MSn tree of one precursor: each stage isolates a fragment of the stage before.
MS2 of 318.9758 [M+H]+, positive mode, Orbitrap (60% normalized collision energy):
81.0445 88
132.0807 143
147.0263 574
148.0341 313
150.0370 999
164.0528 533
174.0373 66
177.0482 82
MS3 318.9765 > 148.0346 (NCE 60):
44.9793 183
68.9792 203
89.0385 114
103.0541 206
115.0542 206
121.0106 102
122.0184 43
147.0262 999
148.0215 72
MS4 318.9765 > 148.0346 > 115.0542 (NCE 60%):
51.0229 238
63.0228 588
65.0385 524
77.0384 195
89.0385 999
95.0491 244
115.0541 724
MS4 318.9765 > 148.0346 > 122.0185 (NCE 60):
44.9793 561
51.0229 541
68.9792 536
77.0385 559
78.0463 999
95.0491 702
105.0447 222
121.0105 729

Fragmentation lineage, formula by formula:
C10H12IN2S+ -(CH4IN2)-> C9H8S+ -(HS)-> C9H7+
C10H12IN2S+ -(CH4IN2)-> C9H8S+ -(C2H2)-> C7H6S+
1. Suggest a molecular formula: C10H11IN2S
2. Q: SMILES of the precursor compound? Cc1sc(C)c(C2C=CNC=N2)c1I
